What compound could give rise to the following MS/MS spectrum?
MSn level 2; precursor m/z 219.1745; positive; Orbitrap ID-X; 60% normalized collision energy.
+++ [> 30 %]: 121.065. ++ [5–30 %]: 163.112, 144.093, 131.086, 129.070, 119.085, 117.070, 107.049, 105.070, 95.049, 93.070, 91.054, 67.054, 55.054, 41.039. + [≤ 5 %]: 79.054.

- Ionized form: [M+H]+
- Which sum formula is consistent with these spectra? C15H22O
- Which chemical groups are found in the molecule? ketone
- Give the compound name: Aristolone
- Proposed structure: CC1CCCC2=CC(=O)C3C(C3(C)C)C21C
- Where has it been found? Laurencia similis, Cyperus rotundus, Axinyssa isabela, Porella cordaeana, among others
